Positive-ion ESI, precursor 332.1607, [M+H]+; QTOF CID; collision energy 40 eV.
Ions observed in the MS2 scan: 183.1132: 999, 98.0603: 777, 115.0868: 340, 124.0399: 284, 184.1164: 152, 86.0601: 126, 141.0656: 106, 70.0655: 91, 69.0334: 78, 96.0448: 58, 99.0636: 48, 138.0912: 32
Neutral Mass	331.1532
Precursor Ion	C17H22N3O4+
Fragments	183.1132 C9H15N2O2+, 141.0656 C6H9N2O2+, 124.0399 C6H6NO2+, 115.0868 C5H11N2O+, 98.0603 C5H8NO+, 86.0601 C4H8NO+, 70.0655 C4H8N+, 69.0334 C4H5O+
Diagnostic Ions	70.0655 = pyrrolinium (proline/pyrrolidine immonium)
Formula	C17H21N3O4
Rdbe	9
Groups	amide; methoxy; nitrile; benzene ring; pyrrolidine
Smiles	COc1cc(C#N)ccc1OCCCC(=O)N1CCC(C(N)=O)C1
